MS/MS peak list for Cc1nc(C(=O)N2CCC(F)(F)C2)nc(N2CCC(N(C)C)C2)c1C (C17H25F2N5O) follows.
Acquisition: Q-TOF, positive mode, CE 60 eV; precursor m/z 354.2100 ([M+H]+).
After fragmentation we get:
93.0451	32
105.0454	42
134.0729	46
146.0729	45
147.0871	23
148.0883	28
157.0774	28
162.1036	32
174.1035	34
189.1145	100
203.1301	85
204.1370	56
